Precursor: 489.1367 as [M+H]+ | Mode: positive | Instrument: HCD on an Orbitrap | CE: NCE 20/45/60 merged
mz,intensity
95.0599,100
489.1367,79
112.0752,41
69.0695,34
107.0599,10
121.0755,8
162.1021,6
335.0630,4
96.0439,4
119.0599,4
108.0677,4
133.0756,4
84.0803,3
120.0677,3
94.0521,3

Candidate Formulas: C20H26ClFN4O5S (-0.5 ppm), C16H30ClF4N2O4PS (+1.2 ppm), C21H24N6O4S2 (-1.3 ppm), C28H22ClFN2O3 (-1.8 ppm), C17H33Cl2F2O7P (-3.0 ppm); 225 CHNOPSFCl formulas within 5 ppm
Formula: C21H24N6O4S2
Fragments: 112.0752 C6H10NO+; 95.0599 C5H7N2+; 69.0695 C5H9+
Smiles: O=C(c1nnc(-c2csc(S(=O)(=O)N3CCN(c4ccccn4)CC3)c2)o1)N1CCCCC1
Name: 1-({4-[5-(PIPERIDINE-1-CARBONYL)-1,3,4-OXADIAZOL-2-YL]THIOPHEN-2-YL}SULFONYL)-4-(PYRIDIN-2-YL)PIPERAZINE
